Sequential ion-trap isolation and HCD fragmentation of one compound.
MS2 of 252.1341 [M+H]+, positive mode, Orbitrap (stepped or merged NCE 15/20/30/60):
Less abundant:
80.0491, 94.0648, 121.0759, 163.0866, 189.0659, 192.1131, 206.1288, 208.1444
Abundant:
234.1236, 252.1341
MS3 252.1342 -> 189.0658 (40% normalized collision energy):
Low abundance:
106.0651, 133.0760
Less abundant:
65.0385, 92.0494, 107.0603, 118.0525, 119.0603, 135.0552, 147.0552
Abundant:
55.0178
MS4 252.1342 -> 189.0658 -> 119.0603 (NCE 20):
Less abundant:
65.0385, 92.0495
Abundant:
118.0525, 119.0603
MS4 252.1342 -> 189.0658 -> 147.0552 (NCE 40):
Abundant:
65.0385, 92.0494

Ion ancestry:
C12H18N3O3+ -(C2H9NO)-> C10H9N2O2+ -(C3H2O2)-> C7H7N2+
C12H18N3O3+ -(C2H9NO)-> C10H9N2O2+ -(C2H2O)-> C8H7N2O+
Q: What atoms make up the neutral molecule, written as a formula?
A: C12H17N3O3
Q: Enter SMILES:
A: CCN1C(=O)CCC(C(=O)O)C1c1cnn(C)c1
